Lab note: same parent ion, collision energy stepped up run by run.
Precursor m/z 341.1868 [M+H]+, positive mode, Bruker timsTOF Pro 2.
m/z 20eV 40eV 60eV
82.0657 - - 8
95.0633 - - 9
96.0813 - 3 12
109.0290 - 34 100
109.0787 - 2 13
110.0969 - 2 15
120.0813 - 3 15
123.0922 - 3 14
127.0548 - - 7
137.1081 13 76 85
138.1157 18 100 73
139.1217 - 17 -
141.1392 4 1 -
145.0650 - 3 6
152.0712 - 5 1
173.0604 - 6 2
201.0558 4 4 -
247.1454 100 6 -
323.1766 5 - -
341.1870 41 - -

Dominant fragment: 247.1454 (C14H19N2O2+) at low energy, 109.0290 (C6H5O2+) at high energy.
Question: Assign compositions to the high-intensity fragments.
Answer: 247.1454 C14H19N2O2+, 138.1157 C8H14N2+, 137.1081 C8H13N2+, 123.0922 C7H11N2+, 120.0813 C8H10N+, 110.0969 C7H12N+, 109.0290 C6H5O2+, 96.0813 C6H10N+
Question: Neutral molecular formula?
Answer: C20H24N2O3
Question: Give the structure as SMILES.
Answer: O=C(c1occc1COc1ccccc1)N1CCN2CCCCC2C1
